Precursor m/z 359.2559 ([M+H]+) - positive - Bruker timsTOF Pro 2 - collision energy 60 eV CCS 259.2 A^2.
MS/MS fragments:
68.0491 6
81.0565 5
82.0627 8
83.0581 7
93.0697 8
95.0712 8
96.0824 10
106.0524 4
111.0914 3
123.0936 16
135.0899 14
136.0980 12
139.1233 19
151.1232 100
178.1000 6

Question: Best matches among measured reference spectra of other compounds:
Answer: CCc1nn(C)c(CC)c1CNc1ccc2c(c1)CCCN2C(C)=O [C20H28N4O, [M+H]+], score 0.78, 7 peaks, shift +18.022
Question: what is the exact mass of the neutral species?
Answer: 358.2481
Question: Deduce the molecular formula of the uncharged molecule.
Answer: C19H30N6O
Question: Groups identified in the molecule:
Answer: lactam, secondary amine, pyrazole
Question: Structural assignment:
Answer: Cn1cc(C2C(CNCc3c(CC)nn(C)c3CC)CC(=O)N2C)cn1
